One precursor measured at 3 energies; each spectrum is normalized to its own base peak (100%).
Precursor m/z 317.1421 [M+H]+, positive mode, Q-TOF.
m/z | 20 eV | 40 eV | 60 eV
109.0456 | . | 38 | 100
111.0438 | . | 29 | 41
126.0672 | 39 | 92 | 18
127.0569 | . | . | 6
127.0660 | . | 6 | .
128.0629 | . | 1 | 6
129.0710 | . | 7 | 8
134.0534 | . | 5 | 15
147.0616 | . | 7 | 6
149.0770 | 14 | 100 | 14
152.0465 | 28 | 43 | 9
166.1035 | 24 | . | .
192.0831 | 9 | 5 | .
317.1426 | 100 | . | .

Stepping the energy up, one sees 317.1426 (C16H18FN4O2+) lose its lead to 109.0456 (C7H6F+).
What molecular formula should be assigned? C16H17FN4O2
State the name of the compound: 2-(4-fluorophenyl)-N-(6-methoxypyridazin-3-yl)pyrrolidine-1-carboxamide
Output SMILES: COc1ccc(NC(=O)N2CCCC2c2ccc(F)cc2)nn1
